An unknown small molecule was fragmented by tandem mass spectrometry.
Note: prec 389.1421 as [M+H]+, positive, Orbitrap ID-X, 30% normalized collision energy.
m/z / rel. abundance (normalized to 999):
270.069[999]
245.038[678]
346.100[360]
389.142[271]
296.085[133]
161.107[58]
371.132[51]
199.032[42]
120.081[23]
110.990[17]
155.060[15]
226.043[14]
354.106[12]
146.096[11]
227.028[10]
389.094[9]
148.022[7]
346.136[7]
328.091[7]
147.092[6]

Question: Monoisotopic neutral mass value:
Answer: 388.1358
Question: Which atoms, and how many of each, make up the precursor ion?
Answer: C22H21N4OS+
Question: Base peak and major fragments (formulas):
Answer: 371.132 C22H19N4S+; 346.100 C20H16N3OS+; 296.085 C16H14N3OS+; 270.069 C14H12N3OS+; 199.032 C11H7N2S+; 161.107 C10H13N2+
Question: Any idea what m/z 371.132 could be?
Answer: C22H19N4S+
Question: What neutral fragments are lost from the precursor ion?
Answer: H2O (water) to 371.132
Question: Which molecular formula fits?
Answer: C22H20N4OS
Question: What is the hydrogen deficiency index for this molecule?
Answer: 15
Question: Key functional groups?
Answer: amide; aniline nitrogen; benzene ring; indole; piperazine; thiazole
Question: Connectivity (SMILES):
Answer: O=C(c1csc(-c2cc3ccccc3[nH]2)n1)N1CCN(c2ccccc2)CC1
